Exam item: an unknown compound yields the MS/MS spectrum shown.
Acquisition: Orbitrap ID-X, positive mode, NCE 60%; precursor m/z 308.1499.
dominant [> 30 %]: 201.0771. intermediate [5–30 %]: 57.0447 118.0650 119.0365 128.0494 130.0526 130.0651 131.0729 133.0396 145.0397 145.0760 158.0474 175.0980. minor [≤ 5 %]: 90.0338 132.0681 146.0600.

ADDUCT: [M+H]+
FORMULA: C17H17N5O
SMILES: Cc1cn(-c2ccc(NC(=O)Nc3ccccc3C)cc2)nn1
NAME: DDX3-IN-1
